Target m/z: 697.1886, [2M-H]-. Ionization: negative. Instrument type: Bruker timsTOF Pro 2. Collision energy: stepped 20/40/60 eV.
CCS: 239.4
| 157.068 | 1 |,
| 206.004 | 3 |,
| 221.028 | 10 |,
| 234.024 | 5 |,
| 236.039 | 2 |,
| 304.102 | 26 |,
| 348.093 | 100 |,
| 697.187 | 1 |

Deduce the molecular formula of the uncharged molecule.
C17H19NO5S
Q: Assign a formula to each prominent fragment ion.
304.102 C16H18NO3S-; 234.024 C11H8NO3S-; 221.028 C11H9O3S-
Substructures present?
carboxylic acid; methoxy; sulfonamide; benzene ring; piperidine
Canonical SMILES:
COc1ccc(S(=O)(=O)N2CCC(C(=O)O)CC2)c2ccccc12
